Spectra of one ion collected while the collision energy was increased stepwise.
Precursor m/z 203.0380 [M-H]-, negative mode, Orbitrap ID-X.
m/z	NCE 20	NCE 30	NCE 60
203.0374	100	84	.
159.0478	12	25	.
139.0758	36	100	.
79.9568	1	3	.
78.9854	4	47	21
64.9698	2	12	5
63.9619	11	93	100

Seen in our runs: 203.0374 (C8H11O4S-) tops the low-energy scan, 63.9619 (O2S-) tops the high-energy scan.
- Deduce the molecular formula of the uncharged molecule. C8H12O4S
- Structure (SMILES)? O=C(O)C12CCC(C1)S(=O)(=O)CC2
